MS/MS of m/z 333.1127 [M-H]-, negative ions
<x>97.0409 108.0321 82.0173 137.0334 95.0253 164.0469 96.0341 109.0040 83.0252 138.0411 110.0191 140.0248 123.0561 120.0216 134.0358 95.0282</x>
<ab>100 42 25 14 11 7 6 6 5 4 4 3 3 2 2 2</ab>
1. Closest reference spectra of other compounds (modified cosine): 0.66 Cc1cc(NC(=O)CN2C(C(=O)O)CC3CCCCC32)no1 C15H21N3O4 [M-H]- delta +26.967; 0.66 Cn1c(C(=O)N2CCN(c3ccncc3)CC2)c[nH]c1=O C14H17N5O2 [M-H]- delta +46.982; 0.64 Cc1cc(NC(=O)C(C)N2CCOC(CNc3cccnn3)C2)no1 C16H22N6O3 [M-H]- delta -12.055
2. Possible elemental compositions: C16H19ClN4O2 (+1.0 ppm), C14H20F6S (+2.9 ppm), C14H18N6O2S (-3.6 ppm); 76 CHNOPSFCl formulas within 10 ppm
3. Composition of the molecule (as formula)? C16H19ClN4O2
4. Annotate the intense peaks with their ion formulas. 164.0469 C7H6N3O2-; 109.0040 C4HN2O2-; 97.0409 C4H5N2O-; 95.0253 C4H3N2O-; 83.0252 C3H3N2O-
5. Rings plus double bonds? 9
6. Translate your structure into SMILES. Clc1cccc(N2CCN(C(=O)c3c[nH]c(=O)n3C)CC2)c1C
7. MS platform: Bruker timsTOF Pro 2
8. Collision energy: 60 eV
9. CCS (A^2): 187.8
